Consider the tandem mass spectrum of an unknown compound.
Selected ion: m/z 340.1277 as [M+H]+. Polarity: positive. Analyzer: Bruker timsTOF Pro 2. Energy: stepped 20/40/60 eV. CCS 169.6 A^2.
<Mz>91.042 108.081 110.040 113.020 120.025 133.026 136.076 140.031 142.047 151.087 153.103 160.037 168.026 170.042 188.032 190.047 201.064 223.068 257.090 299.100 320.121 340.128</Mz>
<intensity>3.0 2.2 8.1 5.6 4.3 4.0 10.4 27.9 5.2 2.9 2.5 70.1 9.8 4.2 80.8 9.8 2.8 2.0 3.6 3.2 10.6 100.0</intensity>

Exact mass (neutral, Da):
339.1195
What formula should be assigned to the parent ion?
C16H17F3N3O2+
Product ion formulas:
320.121 C16H16F2N3O2+, 190.047 C8H7F3NO+, 188.032 C8H5F3NO+, 170.042 C8H6F2NO+, 160.037 C7H5F3N+, 142.047 C7H6F2N+, 136.076 C8H10NO+, 120.025 C7H3FN+
Which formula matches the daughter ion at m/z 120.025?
C7H3FN+
What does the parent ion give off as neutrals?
FH (hydrogen fluoride) to 320.121
Which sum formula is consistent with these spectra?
C16H16F3N3O2
RDB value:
9
Substructures:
amide, pyridine, pyrrolidine, trifluoromethyl
Putative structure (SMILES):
c1cc(C(=O)N2CCCC2c2cc(C)no2)c(C)nc1C(F)(F)F
